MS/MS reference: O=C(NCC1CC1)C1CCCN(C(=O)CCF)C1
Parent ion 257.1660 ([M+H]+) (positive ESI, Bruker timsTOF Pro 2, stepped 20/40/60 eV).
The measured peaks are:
112.0767 100
257.1668 80
186.0932 56
84.0819 45
158.0984 38
237.1604 34
203.1200 9
185.1090 6
Collision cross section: 157.8
